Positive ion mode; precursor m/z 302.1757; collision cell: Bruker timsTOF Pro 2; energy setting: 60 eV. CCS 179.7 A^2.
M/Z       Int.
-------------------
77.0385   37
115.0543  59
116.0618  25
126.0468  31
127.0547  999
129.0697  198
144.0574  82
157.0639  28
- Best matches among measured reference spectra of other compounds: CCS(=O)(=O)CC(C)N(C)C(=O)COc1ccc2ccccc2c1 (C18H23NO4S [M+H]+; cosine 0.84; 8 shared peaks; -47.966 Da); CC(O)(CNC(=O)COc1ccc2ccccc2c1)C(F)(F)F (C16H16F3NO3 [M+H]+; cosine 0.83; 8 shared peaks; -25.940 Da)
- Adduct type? [M+H]+
- Possible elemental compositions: C15H24FNO4 (-1.7 ppm), C9H25FN5O3P (+1.7 ppm), C18H23NO3 (+2.1 ppm), C12H25F2NO5 (-5.5 ppm), C11H20FN7O2 (+7.2 ppm); 17 CHNOPSFCl formulas within 10 ppm
- Formula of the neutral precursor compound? C18H23NO3
- For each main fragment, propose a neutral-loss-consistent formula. 144.0574 C10H8O+; 129.0697 C10H9+; 127.0547 C10H7+; 126.0468 C10H6+; 115.0543 C9H7+; 77.0385 C6H5+
- Precursor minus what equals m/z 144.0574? C8H16NO2
- Signature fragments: 77.0385 = phenyl
- Structure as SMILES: CC(C)CC(O)CNC(=O)COc1ccc2ccccc2c1
- Annotated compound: N-(2-hydroxy-4-methylpentyl)-2-(naphthalen-2-yloxy)acetamide
